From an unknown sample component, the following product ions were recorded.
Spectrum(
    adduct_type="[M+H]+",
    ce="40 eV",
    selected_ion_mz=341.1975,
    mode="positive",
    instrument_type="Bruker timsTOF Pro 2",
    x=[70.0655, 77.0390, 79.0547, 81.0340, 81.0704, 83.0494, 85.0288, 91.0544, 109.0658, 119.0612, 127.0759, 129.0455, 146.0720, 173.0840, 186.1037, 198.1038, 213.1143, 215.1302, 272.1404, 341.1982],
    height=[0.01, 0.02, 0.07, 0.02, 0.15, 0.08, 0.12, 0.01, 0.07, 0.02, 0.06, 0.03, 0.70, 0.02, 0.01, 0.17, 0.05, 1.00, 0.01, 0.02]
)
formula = C19H24N4O2
smiles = O=C(CC1CCCOC1)Nc1nc2ccccc2nc1N1CCCC1
